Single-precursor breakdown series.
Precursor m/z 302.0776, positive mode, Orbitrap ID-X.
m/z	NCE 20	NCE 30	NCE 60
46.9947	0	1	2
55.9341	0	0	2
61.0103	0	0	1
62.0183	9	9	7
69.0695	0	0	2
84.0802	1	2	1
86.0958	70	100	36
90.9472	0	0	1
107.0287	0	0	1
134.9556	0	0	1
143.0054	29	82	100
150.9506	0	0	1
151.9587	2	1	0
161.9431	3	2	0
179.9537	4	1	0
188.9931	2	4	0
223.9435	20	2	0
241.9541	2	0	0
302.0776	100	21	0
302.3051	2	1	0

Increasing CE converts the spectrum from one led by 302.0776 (C14H18ClFNOS+) to one led by 143.0054 (C7H5ClF+).
ADDUCT: [M+H]+
FRAGMENTS: 143.0054 C7H5ClF+; 86.0958 C5H12N+
FORMULA: C14H17ClFNOS
SMILES: O=C(CSCc1c(F)cccc1Cl)N1CCCCC1
